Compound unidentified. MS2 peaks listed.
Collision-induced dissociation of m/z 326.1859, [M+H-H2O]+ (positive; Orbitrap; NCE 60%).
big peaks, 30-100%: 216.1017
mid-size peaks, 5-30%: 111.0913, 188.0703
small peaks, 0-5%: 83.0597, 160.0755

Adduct [M+H-H2O]+ -> M = 326.1859 + 17.0033 = 343.1892 Da
A 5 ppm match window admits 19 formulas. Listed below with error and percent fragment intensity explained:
C9H23F2N9O3 0.0 ppm, 98%
C19H25N3O3 -1.2 ppm, 98%
C10H27FN7O3P -1.5 ppm, 95%
C11H27ClFN7O2 -2.0 ppm, 95%
Coverage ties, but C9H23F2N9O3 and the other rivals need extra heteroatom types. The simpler C19H25N3O3 is right (-1.2 ppm; RDBE 9).
The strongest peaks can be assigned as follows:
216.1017 C13H14NO2+, loss of C6H10N2
188.0703 C11H10NO2+, loss of C8H14N2
160.0755 C10H10NO+, loss of C9H14N2O
111.0913 C6H11N2+, loss of C13H13NO2
The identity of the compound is CCOC(=O)C1=C(C)NC2=C(C(=O)CCC2)C1c1cnn(CC)c1C, formula C19H25N3O3.
